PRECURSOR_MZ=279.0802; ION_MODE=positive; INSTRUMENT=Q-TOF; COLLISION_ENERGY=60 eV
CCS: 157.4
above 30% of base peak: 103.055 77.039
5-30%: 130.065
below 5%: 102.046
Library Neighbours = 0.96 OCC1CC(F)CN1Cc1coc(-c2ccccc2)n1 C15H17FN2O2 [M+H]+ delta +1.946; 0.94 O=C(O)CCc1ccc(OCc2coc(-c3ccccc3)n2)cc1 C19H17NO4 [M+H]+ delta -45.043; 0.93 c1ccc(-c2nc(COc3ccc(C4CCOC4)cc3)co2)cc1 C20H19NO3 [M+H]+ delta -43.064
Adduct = [M+H]+
Candidate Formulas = C7H13F3N2O6 (+1.3 ppm), C13H14N2O3S (+1.5 ppm), C9H18F3O2PS (+4.3 ppm), C13H14F4S (-8.3 ppm); 41 CHNOPSFCl formulas within 10 ppm
Formula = C13H14N2O3S
Fragments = 130.065 C9H8N+; 77.039 C6H5+
Smiles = O=S1(=O)CCCN1Cc1coc(-c2ccccc2)n1
